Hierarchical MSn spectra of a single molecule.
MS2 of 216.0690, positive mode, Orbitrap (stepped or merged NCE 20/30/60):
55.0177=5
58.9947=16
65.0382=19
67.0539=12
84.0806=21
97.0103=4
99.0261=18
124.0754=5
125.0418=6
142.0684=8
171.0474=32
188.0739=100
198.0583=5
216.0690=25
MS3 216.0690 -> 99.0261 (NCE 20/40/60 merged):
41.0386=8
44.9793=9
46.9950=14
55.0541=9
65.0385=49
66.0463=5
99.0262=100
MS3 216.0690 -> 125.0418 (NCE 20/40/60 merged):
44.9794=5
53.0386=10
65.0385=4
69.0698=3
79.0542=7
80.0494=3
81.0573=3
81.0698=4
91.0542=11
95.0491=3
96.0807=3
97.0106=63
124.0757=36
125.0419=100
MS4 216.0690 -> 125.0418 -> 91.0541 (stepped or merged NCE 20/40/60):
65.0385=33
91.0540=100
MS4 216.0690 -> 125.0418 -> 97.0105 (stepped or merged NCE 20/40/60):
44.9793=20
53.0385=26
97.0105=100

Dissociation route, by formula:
C9H14NO3S+ -(C4H7NO3)-> C5H7S+
C9H14NO3S+ -(C2H5NO3)-> C7H9S+ -(H2S)-> C7H7+
C9H14NO3S+ -(C2H5NO3)-> C7H9S+ -(C2H4)-> C5H5S+
1. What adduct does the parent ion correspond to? [M+H]+
2. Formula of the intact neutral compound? C9H13NO3S
3. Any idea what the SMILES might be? O=C(O)C1CSC2(CCCC2)C(=O)N1
4. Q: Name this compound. (8S)-10-OXO-6-THIA-9-AZASPIRO[4.5]DECANE-8-CARBOXYLIC ACID
